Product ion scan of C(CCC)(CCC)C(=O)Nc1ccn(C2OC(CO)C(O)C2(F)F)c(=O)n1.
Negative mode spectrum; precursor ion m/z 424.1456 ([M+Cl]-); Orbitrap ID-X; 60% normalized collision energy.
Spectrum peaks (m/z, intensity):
strong (>30%): 109.0204
medium (5-30%): 41.9981 191.1187 172.0072 156.0122 110.0356 119.0247 96.0251 129.0267 243.0504 149.0354 193.1342
